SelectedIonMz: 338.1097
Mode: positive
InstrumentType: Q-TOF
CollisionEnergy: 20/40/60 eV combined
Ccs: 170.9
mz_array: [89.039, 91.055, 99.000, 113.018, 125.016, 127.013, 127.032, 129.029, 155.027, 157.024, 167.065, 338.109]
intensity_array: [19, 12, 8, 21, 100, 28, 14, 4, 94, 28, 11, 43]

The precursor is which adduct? [M+H]+. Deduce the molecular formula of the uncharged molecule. C16H20ClN3OS. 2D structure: COc1cccc(Cl)c1CNC1CCN(c2nccs2)CC1.
